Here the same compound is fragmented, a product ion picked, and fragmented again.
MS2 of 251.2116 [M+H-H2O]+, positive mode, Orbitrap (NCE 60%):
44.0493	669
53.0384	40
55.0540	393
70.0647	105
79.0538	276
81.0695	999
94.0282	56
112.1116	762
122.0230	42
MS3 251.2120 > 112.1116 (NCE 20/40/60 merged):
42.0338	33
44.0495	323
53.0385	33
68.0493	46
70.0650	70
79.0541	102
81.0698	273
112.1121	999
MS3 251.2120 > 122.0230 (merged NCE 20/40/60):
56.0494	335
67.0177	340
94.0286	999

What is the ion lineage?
C15H27N2O+ -(C8H13NO)-> C7H14N+
Formula	C15H28N2O2
Smiles	CN(CC1(O)CCCC1)C(=O)NC1CCCCCC1
